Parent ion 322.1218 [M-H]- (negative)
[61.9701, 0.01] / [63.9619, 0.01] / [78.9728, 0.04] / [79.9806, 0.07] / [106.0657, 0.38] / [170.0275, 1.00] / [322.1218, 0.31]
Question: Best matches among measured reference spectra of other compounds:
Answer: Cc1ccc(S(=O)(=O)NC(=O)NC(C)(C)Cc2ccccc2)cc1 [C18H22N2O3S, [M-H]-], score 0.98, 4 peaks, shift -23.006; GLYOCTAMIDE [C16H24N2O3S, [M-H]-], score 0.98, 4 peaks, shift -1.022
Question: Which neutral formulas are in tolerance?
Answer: C10H21F4N3O2S (0.0 ppm), C9H22N7O2PS (-0.8 ppm), C14H23ClFNO4 (-2.7 ppm), C13H23F2N3S2 (-3.3 ppm), C15H21N3O3S (-4.0 ppm); 22 CHNOPSFCl formulas within 5 ppm
Question: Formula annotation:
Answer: C15H21N3O3S
Question: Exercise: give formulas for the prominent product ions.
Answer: 170.0275 C7H8NO2S-; 106.0657 C7H8N-; 79.9806 H2NO2S-
Question: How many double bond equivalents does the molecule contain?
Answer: 7
Question: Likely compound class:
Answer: Benzene and substituted derivatives / Benzenesulfonamides
Question: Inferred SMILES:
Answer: Cc1ccc(S(=O)(=O)NC(=O)NN2CC3CCCC3C2)cc1
Question: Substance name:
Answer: gliclazide
Question: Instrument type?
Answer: Orbitrap ID-X
Question: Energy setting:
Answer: NCE 20/30/60 merged
